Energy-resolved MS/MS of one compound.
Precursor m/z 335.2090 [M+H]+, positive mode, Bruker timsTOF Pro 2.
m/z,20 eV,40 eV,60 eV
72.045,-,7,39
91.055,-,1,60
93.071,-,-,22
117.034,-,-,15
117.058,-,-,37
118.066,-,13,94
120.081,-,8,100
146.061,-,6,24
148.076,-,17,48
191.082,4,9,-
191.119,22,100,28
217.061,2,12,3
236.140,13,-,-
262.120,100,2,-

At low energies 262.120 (C13H16N3O3+) dominates the spectrum; 120.081 (C8H10N+) does so at high energies.
Fragment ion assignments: 262.120 C13H16N3O3+, 236.140 C12H18N3O2+, 217.061 C11H9N2O3+, 191.119 C11H15N2O+, 148.076 C9H10NO+, 146.061 C9H8NO+, 120.081 C8H10N+, 118.066 C8H8N+. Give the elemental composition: C17H26N4O3. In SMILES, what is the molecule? Cc1ccc(C(=O)N(C)C)cc1NCC(=O)NC(=O)NC(C)(C)C.
